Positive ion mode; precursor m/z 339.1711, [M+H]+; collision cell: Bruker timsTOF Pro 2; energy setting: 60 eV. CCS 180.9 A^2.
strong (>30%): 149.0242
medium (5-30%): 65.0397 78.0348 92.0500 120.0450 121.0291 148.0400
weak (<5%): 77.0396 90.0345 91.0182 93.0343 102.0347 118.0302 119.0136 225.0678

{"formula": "C20H22N2O3", "smiles": "O=C(c1cccc2c1OCO2)N(CC1CCCCC1)c1ccccn1"}
